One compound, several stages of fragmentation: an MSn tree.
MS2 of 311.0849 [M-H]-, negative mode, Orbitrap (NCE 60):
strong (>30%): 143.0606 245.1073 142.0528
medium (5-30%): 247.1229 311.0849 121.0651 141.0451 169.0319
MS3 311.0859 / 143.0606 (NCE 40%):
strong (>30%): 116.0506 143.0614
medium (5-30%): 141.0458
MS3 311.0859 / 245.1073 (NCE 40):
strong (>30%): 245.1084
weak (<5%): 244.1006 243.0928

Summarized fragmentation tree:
C17H15N2O2S-, minus C8H8O2S gives C9H7N2-
- What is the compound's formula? C17H16N2O2S
- Give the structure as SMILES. Cc1ccc(S(=O)(=O)Nc2cnc3ccccc3c2)cc1C
